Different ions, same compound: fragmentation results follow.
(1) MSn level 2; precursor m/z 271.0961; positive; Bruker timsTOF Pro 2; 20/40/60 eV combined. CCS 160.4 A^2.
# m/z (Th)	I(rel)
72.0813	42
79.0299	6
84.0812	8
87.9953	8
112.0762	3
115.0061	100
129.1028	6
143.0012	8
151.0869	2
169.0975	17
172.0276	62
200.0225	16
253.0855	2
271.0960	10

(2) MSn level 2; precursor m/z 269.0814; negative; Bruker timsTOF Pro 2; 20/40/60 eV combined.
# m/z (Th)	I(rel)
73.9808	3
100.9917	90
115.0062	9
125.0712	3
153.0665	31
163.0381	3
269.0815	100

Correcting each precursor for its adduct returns 270.0888 from 271.0961 as [M+H]+; 270.0887 from 269.0814 as [M-H]-.
Top-ranked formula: C11H15ClN4O2
Write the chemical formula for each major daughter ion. from the [M+H]+ precursor, 200.0225 C7H7ClN3O2+, 172.0276 C6H7ClN3O+, 169.0975 C8H13N2O2+, 115.0061 C4H4ClN2+, 72.0813 C4H10N+
SMILES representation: O=C(Cn1cc(Cl)cn1)NCC(=O)N1CCCC1
